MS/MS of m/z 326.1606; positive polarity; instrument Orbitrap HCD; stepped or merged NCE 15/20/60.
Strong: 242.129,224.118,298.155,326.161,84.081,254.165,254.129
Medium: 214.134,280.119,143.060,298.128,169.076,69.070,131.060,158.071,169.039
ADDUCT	[M+H]+
NEUTRAL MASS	325.1539
PRECURSOR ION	C17H20N5O2+
FRAGMENTS	298.128 C15H16N5O2+, 280.119 C15H14N5O+, 84.081 C5H10N+, 69.070 C5H9+
NEUTRAL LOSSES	C2H4 (ethylene) to 298.128; C2H6O (ethanol) to 280.119
DIAGNOSTIC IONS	84.081 = tetrahydropyridinium (piperidine type)
FORMULA	C17H19N5O2
RDBE	11
GROUPS	ester; aniline nitrogen; benzene ring; piperidine; pyrimidine
SMILES	CCOC(=O)c1nnn2c1nc(N1CCCCC1)c1ccccc12
NAME	ethyl 5-piperidino[1,2,3]triazolo[1,5-a]quinazoline-3-carboxylate
